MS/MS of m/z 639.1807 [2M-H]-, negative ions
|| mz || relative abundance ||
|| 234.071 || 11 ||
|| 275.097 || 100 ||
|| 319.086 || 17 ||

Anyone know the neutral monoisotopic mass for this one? 320.0943
Formula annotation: C14H16N4O3S
Anyone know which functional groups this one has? carboxylic acid; amide; pyrazole; thiazole
SMILES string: O=C(O)c1csc(CNC(=O)c2ccnn2C2CCCC2)n1
Which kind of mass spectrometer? Bruker timsTOF Pro 2
Energy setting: 40 eV
Collision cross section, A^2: 245.6
